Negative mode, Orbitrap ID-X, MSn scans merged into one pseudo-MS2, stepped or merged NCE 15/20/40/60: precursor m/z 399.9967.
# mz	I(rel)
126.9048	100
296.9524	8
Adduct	[M-H]-
Formula	C14H13FIN3O2
Diagnostic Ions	126.9048 = iodide
Name	3-cyclopropyl-1-(2-fluoro-4-iodophenyl)-6-(methylamino)pyrimidine-2,4(1H,3H)-dione
Smiles	CNc1cc(=O)n(C2CC2)c(=O)n1-c1ccc(I)cc1F
